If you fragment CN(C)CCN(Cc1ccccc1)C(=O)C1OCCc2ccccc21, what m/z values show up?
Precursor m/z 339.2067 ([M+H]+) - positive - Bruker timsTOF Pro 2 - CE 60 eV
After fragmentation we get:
133.066   999 / 105.071   593 / 91.055   496 / 115.055   177 / 103.055   167 / 79.055   153 / 77.039   124 / 131.050   21
Collision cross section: 179.8
